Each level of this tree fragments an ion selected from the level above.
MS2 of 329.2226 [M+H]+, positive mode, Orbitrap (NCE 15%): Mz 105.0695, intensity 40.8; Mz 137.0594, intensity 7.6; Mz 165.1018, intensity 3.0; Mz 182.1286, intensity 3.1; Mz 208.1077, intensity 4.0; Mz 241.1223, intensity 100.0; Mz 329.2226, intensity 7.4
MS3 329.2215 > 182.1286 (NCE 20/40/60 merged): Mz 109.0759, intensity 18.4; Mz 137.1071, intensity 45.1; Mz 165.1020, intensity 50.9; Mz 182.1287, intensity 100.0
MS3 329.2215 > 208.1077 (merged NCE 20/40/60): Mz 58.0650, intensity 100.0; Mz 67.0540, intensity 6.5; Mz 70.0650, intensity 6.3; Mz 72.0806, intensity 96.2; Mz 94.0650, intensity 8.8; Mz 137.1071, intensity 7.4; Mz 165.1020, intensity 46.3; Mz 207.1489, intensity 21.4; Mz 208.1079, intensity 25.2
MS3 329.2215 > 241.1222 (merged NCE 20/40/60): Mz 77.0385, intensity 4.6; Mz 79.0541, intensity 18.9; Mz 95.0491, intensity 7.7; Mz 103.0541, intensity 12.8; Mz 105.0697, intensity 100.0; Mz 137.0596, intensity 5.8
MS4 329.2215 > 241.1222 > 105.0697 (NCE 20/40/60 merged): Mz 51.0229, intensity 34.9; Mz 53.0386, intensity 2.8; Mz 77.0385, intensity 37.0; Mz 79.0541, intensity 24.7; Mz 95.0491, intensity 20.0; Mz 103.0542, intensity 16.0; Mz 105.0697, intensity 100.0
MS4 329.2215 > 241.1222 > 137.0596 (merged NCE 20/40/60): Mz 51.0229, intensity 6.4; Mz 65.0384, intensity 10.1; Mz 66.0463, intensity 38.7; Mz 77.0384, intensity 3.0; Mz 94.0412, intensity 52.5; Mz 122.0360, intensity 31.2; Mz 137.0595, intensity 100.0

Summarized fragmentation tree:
C20H29N2O2+ -(C4H12N2)-> C16H17O2+ -(C8H8O2)-> C8H9+
C20H29N2O2+ -(C4H12N2)-> C16H17O2+ -(C8H8)-> C8H9O2+
FORMULA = C20H28N2O2
SMILES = COc1cc(CNCCN(C)C)ccc1OCCc1ccccc1
NAME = N-[2-(dimethylamino)ethyl]-N-[3-methoxy-4-(2-phenylethoxy)benzyl]amine
